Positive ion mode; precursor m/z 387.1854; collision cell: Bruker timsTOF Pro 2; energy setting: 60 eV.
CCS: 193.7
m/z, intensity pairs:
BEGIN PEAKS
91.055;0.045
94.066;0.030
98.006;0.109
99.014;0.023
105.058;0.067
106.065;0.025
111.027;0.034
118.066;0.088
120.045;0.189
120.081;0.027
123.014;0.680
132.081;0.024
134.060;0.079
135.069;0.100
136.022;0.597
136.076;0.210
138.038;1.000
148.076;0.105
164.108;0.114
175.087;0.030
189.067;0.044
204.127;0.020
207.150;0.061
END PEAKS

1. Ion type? [M+H]+
2. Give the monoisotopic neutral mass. 386.1776
3. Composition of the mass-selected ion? C20H27N4O2S+
4. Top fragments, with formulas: 164.108 C10H14NO+, 148.076 C9H10NO+, 138.038 C7H8NS+, 136.076 C8H10NO+, 136.022 C7H6NS+, 123.014 C6H5NS+, 120.045 C7H6NO+, 98.006 C4H4NS+
5. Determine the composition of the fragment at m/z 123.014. C6H5NS+
6. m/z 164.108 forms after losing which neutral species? C10H13N3OS
7. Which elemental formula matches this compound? C20H26N4O2S
8. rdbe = 10
9. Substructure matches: aniline nitrogen, urea, benzene ring, piperazine, thiazole
10. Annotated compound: N-[cyclopropyl(1,3-thiazol-2-yl)methyl]-4-(2-ethoxyphenyl)piperazine-1-carboxamide
11. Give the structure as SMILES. CCOc1ccccc1N1CCN(C(=O)NC(c2nccs2)C2CC2)CC1
